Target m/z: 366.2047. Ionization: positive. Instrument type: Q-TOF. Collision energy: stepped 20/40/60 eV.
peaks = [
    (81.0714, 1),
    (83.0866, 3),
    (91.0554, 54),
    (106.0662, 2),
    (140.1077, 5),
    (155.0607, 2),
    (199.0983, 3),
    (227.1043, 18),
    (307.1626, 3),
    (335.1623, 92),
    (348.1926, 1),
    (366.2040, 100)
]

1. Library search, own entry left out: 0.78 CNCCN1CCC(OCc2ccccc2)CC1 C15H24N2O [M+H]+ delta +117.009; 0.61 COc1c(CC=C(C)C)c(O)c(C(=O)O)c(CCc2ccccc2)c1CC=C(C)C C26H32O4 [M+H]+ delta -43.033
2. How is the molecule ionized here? [M+H]+
3. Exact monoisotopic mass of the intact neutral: 365.1964
4. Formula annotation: C19H23N7O
5. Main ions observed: 335.1623 C18H19N6O+, 227.1043 C11H11N6+, 140.1077 C8H14NO+, 91.0554 C7H7+
6. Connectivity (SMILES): CNC(=O)C1CCC(Nc2ncnc3c2nnn3Cc2ccccc2)CC1
7. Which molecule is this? 4-({3-benzyl-3H-[1,2,3]triazolo[4,5-d]pyrimidin-7-yl}amino)-N-methylcyclohexane-1-carboxamide
